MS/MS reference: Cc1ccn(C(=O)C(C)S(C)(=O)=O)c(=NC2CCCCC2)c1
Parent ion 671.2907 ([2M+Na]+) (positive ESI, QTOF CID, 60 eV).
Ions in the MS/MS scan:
265.0615   0.06 C10H14N2NaO3S+
222.0567   0.08
163.0876   1.00 C9H11N2O+
156.9938   0.20 C4H6NaO3S+
143.0719   0.02
